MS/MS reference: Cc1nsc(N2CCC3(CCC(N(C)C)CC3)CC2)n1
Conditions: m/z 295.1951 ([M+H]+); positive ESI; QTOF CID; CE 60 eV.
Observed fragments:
(67.054, 9%) [C5H7+]
(69.044, 7%)
(74.006, 24%)
(77.039, 38%) [C6H5+]
(79.054, 29%) [C6H7+]
(81.070, 14%) [C6H9+]
(87.001, 65%) [C2H3N2S+]
(91.054, 29%) [C7H7+]
(93.070, 16%) [C7H9+]
(95.086, 4%) [C7H11+]
(101.018, 29%) [C3H5N2S+]
(105.071, 4%) [C8H9+]
(107.086, 8%) [C8H11+]
(113.017, 3%) [C4H5N2S+]
(116.028, 4%) [C3H6N3S+]
(119.085, 5%) [C9H11+]
(126.012, 4%) [C4H4N3S+]
(128.028, 100%) [C4H6N3S+]
(130.025, 3%)
(142.044, 27%) [C5H8N3S+]
Ion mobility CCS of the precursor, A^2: 181.1
